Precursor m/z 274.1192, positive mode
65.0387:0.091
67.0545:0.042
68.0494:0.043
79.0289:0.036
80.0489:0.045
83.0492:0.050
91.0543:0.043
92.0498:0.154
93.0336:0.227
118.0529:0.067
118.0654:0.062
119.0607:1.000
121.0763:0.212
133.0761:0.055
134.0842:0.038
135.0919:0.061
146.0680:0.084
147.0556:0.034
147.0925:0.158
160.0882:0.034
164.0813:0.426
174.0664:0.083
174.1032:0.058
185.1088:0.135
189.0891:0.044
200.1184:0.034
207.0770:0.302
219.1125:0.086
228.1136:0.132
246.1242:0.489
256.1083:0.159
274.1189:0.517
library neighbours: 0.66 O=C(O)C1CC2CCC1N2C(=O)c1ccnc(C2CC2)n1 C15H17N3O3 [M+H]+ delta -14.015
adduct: [M+H]+
candidate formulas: C14H15N3O3 (+2.1 ppm), C12H17F2N3S (+2.9 ppm), C9H21FNO5P (-8.1 ppm); 24 CHNOPSFCl formulas within 10 ppm
formula: C14H15N3O3
precursor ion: C14H16N3O3+
fragments: 256.1083 C14H14N3O2+; 246.1242 C13H16N3O2+; 228.1136 C13H14N3O+; 164.0813 C8H10N3O+; 121.0763 C7H9N2+; 119.0607 C7H7N2+; 93.0336 C6H5O+; 92.0498 C6H6N+
name: rac-(1R,3S,4S)-3-(2-cyclopropylpyrimidine-4-amido)bicyclo[2.1.0]pentane-1-carboxylic acid
smiles: O=C(NC1CC2(C(=O)O)CC12)c1ccnc(C2CC2)n1
instrument: Bruker timsTOF Pro 2
collision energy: 20/40/60 eV combined
ccs: 170.2
